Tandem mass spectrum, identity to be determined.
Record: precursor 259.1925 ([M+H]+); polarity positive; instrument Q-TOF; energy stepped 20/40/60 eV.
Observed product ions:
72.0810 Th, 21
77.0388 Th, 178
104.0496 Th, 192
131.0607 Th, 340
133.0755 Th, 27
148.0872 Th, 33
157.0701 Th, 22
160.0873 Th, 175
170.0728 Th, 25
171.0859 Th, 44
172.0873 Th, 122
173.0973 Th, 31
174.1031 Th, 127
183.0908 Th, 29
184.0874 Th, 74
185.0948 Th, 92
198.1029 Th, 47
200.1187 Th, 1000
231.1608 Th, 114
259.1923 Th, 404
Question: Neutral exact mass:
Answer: 258.1844
Question: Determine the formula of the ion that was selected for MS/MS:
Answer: C15H23N4+
Question: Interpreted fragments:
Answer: 231.1608 C13H19N4+, 200.1187 C12H14N3+, 185.0948 C11H11N3+, 174.1031 C10H12N3+, 172.0873 C10H10N3+, 160.0873 C9H10N3+, 131.0607 C8H7N2+, 104.0496 C7H6N+
Question: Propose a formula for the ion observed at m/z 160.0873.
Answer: C9H10N3+
Question: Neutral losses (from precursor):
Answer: C2H4 (ethylene) to 231.1608
Question: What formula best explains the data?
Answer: C15H22N4
Question: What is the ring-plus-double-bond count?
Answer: 7
Question: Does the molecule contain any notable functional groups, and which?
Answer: tertiary amine, nitrile, pyridine, pyrrolidine
Question: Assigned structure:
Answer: CCN(C)C1CCN(c2cc(C)nc(C)c2C#N)C1
